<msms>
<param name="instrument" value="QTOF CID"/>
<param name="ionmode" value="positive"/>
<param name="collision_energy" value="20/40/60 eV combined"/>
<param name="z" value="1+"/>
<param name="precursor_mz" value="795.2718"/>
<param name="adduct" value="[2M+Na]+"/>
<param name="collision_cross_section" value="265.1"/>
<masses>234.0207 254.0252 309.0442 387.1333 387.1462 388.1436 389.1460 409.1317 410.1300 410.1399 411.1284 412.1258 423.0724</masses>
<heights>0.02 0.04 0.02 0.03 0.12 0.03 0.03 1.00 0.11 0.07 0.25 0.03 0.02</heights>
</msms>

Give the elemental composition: C21H23ClN2O3. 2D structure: CCOC1CC2(CCN(C(=O)c3cccc(Oc4ccc(Cl)cc4)n3)C2)C1. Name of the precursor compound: 6-[6-(4-chlorophenoxy)pyridine-2-carbonyl]-2-ethoxy-6-azaspiro[3.4]octane.
